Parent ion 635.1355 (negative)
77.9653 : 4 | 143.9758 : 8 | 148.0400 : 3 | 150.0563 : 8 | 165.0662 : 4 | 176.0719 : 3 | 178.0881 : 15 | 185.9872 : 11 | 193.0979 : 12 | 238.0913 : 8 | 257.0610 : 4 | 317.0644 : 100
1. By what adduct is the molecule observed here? [2M-H]-
2. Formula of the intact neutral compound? C12H18N2O4S2
3. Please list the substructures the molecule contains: amide, sulfonamide, thioether, furan
4. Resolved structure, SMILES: CCC1CN(C(=O)c2cc(S(N)(=O)=O)oc2C)CCS1
5. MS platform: Bruker timsTOF Pro 2
6. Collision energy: 60 eV
7. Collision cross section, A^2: 237.4
